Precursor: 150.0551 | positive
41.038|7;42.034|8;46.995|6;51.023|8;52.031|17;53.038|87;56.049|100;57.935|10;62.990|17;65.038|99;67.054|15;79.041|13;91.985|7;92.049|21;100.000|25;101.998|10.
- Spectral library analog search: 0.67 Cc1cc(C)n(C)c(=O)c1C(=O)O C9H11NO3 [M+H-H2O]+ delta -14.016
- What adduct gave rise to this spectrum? [M+H-H2O]+
- Candidate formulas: C8H9NO3 (+0.9 ppm), C6H11F2NS (+2.2 ppm)
- Neutral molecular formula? C8H9NO3
- MS2 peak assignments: 92.049 C6H6N+; 79.041 C5H5N+
- Identify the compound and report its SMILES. Cc1ccc(C(=O)O)c(=O)n1C
- Instrument: Orbitrap ID-X
- Energy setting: NCE 60%
